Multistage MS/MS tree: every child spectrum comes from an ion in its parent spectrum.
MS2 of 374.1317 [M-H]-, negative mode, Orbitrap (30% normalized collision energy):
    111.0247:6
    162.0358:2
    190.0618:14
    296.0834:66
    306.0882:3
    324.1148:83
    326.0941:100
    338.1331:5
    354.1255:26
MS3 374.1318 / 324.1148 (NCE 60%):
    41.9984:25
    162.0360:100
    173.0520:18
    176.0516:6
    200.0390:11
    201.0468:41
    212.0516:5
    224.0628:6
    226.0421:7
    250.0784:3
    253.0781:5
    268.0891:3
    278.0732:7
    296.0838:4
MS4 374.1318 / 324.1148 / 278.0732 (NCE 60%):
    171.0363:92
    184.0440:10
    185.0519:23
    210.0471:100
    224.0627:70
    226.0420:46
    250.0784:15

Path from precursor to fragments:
C19H18F2N3O3-, minus CH3FO gives C18H15FN3O2-, minus C2H6O gives C16H9FN3O-
1. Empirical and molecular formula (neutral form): C19H19F2N3O3
2. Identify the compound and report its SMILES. O=C(NCc1nc2c(c(=O)[nH]1)COCC2)C1(c2c(F)cccc2F)CCC1
